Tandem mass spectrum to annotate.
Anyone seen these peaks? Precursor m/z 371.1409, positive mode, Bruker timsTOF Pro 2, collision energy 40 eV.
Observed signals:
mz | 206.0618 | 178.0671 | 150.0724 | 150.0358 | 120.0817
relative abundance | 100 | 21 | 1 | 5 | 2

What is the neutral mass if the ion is [M+H]+? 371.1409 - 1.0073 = 370.1336 Da.
Entry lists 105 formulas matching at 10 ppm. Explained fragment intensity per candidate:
C17H20F2N2O5 -1.1 ppm, 100%
C20H19FN2O4 +2.0 ppm, 100%
C12H18N8O6 -3.5 ppm, 100%
C20H19FN2O4 and C12H18N8O6 explain the fragments about equally well. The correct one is C20H19FN2O4 (+2.0 ppm, RDBE 12).
Product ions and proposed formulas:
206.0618 C11H9FNO2+, loss of C9H11NO2
178.0671 C10H9FNO+, loss of C10H11NO3
150.0358 C8H5FNO+, loss of C12H15NO3
Formula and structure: C20H19FN2O4; O=C(NC(Cc1ccccc1)C(=O)O)c1cc(N2CCCC2=O)ccc1F
